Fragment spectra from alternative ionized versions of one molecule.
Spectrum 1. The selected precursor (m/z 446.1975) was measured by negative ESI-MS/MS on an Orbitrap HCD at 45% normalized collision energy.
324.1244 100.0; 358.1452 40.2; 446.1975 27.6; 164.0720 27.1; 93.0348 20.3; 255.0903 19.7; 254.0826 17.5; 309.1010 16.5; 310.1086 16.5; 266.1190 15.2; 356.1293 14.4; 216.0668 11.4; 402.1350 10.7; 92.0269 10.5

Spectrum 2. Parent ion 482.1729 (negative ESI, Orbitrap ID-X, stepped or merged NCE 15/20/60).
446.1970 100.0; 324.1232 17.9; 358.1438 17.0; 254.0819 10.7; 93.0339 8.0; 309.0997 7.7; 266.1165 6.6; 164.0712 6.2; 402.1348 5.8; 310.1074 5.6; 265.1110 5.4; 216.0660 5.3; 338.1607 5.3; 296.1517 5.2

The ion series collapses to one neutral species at 447.2048 from 446.1975 as [M-H]-, 447.2035 from 482.1729 as [M+Cl]-.
FORMULA: C27H29NO5
FRAGMENTS: from the [M-H]- precursor, 358.1452 C23H20NO3-, 324.1244 C19H18NO4-, 255.0903 C15H13NO3-, 164.0720 C9H10NO2-, 93.0348 C6H5O-
SMILES: c1(C2CC(=O)C3=C(C2)NC(C)=C(C(=O)OC)C3c2ccc(OCC)cc2)ccc(OC)cc1
